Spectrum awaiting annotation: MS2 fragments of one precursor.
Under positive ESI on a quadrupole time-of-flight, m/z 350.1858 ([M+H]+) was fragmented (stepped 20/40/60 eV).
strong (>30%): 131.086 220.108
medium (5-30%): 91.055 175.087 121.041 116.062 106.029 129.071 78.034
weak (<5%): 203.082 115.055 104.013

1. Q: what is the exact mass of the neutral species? 349.1790
2. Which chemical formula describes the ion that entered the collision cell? C21H24N3O2+
3. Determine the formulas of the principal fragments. 220.108 C11H14N3O2+, 131.086 C10H11+, 91.055 C7H7+
4. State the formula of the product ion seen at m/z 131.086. C10H11+
5. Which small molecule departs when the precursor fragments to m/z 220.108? C10H10
6. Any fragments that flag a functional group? 91.055 = benzyl/tropylium
7. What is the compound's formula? C21H23N3O2
8. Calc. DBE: 12
9. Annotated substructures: amide; benzene ring; pyridine; pyrrolidine
10. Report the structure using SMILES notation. O=C(NC1CCCc2ccccc21)c1cccc(C(=O)N2CCCC2)n1
